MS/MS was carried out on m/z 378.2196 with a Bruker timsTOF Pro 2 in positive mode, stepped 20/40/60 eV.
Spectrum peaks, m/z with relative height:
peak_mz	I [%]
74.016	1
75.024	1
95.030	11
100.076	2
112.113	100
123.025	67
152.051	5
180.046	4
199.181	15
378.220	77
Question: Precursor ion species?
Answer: [M+H]+
Question: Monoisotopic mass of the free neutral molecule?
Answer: 377.2115
Question: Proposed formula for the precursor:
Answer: C20H29FN3O3+
Question: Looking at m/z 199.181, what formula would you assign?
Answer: C11H23N2O+
Question: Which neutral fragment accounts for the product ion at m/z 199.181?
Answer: C9H6FNO2
Question: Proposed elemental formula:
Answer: C20H28FN3O3
Question: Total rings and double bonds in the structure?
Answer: 8
Question: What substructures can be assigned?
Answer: amide, tertiary amine, benzene ring, piperidine, morpholine, aryl fluoride
Question: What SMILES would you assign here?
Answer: C(CN1CCOCC1)C1CCN(C(=O)CNC(=O)c2ccc(F)cc2)CC1
